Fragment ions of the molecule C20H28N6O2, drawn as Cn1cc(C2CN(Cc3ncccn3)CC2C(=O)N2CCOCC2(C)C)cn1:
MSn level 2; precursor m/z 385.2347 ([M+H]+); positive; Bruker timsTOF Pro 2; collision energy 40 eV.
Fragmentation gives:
mz,intensity
270.135,100
216.124,20
188.082,74
160.087,44
133.077,14
95.061,17
81.045,27
80.049,11
CCS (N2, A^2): 196.9
